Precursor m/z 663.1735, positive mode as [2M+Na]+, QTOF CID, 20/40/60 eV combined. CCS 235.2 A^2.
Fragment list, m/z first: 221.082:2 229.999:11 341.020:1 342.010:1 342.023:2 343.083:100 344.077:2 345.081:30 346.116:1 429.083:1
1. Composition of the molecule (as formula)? C16H17ClN2O3
2. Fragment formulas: 229.999 C12H5ClNO2+
3. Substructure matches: amide; alcohol; methoxy; benzene ring; pyridine; pyrrolidine; aryl chloride
4. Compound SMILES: COC1CC(CO)N(C(=O)c2ccc3ccc(Cl)cc3n2)C1
